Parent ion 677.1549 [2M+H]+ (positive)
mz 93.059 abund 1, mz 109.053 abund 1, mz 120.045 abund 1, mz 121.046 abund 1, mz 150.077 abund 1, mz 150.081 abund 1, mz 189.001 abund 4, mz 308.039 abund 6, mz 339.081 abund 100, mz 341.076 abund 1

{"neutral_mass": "338.0737", "formula": "C15H15FN2O4S", "precursor_ion": "C30H31F2N4O8S2+", "fragments": "339.081 C15H16FN2O4S+, 308.039 C14H11FNO4S+, 189.001 C7H6FO3S+", "rdbe": "9", "groups": "amide, methoxy, aniline nitrogen, sulfonamide, benzene ring, aryl fluoride", "smiles": "CNC(=O)c1cccc(NS(=O)(=O)c2ccc(OC)cc2F)c1", "instrument": "Bruker timsTOF Pro 2", "collision_energy": "40 eV", "ccs": "244.4"}
